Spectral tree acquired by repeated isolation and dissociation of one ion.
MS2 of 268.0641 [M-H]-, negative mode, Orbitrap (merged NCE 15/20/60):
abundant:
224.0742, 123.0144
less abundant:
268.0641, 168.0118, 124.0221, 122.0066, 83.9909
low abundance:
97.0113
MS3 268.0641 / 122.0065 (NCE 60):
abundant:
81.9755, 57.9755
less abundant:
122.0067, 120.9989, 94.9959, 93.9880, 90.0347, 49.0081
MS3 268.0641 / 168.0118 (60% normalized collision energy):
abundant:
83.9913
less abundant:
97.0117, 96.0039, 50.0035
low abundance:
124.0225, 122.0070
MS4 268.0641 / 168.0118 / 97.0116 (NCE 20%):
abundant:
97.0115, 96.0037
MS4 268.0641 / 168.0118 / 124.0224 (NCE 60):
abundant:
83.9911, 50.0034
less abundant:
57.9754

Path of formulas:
C12H14NO4S-, minus C6H10O4 gives C6H4NS-
C12H14NO4S-, minus C5H8O2 gives C7H6NO2S-, minus C2HNO2 gives C5H5S-
C12H14NO4S-, minus C5H8O2 gives C7H6NO2S-, minus CO2 gives C6H6NS-
Which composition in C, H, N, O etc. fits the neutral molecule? C12H15NO4S
Inferred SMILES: CC(C)(C)OC(=O)N1CCc2sc(C(=O)O)cc21
